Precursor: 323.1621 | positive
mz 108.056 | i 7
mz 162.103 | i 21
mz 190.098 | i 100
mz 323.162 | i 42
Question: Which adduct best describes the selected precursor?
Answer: [M+H]+
Question: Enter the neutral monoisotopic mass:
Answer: 322.1542
Question: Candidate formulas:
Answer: C11H23ClF4N4 (+0.3 ppm), C17H18N6O (+1.9 ppm), C16H25F3OS (-9.3 ppm); 39 CHNOPSFCl formulas within 10 ppm
Question: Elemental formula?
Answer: C17H18N6O
Question: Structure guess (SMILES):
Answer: n1cc2cc(NC(=O)C3CCN(c4cnccn4)CC3)ccc2[nH]1
Question: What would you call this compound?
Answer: N-(1H-indazol-5-yl)-1-(pyrazin-2-yl)piperidine-4-carboxamide
Question: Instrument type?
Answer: Bruker timsTOF Pro 2
Question: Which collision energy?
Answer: 20 eV
Question: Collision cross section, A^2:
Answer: 181.6
